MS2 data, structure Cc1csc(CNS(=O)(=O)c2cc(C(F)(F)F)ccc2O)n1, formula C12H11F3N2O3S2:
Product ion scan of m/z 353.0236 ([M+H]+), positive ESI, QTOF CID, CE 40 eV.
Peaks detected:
|mass/charge|int (%)|
|:-:|:-:|
|112.022|100|
|129.049|9|
|72.004|4|
|85.011|3|
|70.996|2|
